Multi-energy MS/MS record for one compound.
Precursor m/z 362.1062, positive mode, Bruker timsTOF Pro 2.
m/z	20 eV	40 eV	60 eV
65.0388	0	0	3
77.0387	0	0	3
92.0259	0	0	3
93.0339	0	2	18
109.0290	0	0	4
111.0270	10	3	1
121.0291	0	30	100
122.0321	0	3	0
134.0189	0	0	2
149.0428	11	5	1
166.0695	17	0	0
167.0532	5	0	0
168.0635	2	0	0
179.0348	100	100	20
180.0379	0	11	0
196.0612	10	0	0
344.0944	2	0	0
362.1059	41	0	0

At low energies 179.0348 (C9H7O4+) dominates the spectrum; 121.0291 (C7H5O2+) does so at high energies.
Adduct	[M+H]+
Fragments	179.0348 C9H7O4+, 166.0695 C9H12NS+, 149.0428 C9H9S+, 121.0291 C7H5O2+, 93.0339 C6H5O+
Formula	C18H19NO5S
Smiles	CC1(CNC(=O)c2ccc(OCC(=O)O)cc2)OCCc2sccc21
